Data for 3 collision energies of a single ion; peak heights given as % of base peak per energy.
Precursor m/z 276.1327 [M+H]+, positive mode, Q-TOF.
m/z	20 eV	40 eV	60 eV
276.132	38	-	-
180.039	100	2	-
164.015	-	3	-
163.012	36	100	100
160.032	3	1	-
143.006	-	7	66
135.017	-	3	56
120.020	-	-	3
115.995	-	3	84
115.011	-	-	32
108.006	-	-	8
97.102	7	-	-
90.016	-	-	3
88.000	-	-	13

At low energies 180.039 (C5H5F3N3O+) dominates the spectrum; 163.012 (C5H2F3N2O+) does so at high energies.
1. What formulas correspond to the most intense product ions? 180.039 C5H5F3N3O+; 163.012 C5H2F3N2O+; 143.006 C5HF2N2O+; 135.017 C4H2F3N2+; 115.011 C4HF2N2+
2. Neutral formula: C12H16F3N3O
3. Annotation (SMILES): CC1(C)CCC(NC(=O)c2nc[nH]c2C(F)(F)F)C1
